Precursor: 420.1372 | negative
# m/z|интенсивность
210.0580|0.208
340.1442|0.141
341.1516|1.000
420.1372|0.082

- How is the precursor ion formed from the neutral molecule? [M-H]-
- Neutral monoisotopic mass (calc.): 421.1460
- Proposed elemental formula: C23H23N3O3S
- PRECURSOR_FORMULA: C23H22N3O3S-
- Assign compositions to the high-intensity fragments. 341.1516 C22H19N3O-; 340.1442 C22H18N3O-; 210.0580 C10H12NO2S-
- Functional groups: amide, aniline nitrogen, sulfonamide, benzene ring, pyridine
- Which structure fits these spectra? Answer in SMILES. n1ccc(Cc2ccc(NC(=O)c3ccc4c(c3)CCCN4S(C)(=O)=O)cc2)cc1
- Structure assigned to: 1-(methylsulfonyl)-N-[4-(pyridin-4-ylmethyl)phenyl]-1,2,3,4-tetrahydroquinoline-6-carboxamide
- Which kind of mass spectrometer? Orbitrap ID-X
- Collision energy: NCE 30%
